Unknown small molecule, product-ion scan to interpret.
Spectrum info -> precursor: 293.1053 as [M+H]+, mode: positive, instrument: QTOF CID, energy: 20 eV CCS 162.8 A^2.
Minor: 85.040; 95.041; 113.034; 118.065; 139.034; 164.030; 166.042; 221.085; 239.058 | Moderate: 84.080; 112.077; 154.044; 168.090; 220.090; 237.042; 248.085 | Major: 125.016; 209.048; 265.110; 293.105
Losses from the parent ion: CO (carbon monoxide) to 265.110. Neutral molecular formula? C15H17ClN2O2. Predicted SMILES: O=C1NC(CC2CC2)C(=O)NC1Cc1ccccc1Cl.
